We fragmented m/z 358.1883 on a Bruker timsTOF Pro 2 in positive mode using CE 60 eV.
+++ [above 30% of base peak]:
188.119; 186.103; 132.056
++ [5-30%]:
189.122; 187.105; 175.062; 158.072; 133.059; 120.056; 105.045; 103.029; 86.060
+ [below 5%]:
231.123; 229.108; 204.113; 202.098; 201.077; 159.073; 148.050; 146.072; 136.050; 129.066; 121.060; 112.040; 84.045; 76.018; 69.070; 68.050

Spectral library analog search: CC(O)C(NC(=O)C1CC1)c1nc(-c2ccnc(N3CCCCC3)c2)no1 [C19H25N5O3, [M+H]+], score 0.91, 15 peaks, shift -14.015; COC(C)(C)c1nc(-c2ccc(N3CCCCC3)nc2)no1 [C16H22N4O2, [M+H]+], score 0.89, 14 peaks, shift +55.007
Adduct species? [M+H]+
Molecular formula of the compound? C18H23N5O3
Give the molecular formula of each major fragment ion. 175.062 C8H7N4O+; 158.072 C9H8N3+; 132.056 C7H6N3+; 120.056 C6H6N3+; 105.045 C6H5N2+; 103.029 C6H3N2+; 86.060 C4H8NO+; 68.050 C4H6N+
Which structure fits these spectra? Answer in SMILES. CC(=O)N1CC(O)CC1c1nc(-c2ccnc(N3CCCCC3)c2)no1
